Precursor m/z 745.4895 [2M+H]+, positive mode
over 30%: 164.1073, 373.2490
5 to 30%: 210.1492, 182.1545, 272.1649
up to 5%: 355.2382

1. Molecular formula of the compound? C22H32N2O3
2. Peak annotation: 373.2490 C22H33N2O3+; 272.1649 C17H22NO2+; 210.1492 C12H20NO2+; 182.1545 C11H20NO+; 164.1073 C10H14NO+
3. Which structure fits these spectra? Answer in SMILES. CC(C)(C)C(=O)NC1CCC(C(=O)N2CCC(C)c3cccc(O)c32)CC1
4. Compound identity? N-[4-(8-hydroxy-4-methyl-1,2,3,4-tetrahydroquinoline-1-carbonyl)cyclohexyl]-2,2-dimethylpropanamide
5. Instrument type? Bruker timsTOF Pro 2
6. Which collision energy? 40 eV
7. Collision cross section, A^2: 284.8
